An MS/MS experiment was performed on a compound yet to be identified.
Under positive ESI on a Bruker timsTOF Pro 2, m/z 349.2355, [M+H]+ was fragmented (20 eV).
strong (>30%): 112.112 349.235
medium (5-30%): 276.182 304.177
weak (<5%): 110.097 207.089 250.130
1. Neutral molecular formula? C17H28N6O2
2. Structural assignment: CN(C)C(=O)C1Cn2c(C)nnc2CN1C(=O)CN1CCC(C)CC1
